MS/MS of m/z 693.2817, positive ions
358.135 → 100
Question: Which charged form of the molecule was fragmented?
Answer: [2M+Na]+
Question: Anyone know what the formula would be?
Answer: C14H20F3N3O3
Question: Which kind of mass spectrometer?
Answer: Bruker timsTOF Pro 2
Question: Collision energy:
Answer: stepped 20/40/60 eV
Question: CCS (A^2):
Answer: 253.4
